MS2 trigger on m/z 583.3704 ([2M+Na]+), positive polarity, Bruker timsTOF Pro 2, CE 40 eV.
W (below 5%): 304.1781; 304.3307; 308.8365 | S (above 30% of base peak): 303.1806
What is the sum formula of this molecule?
C14H24N4O2
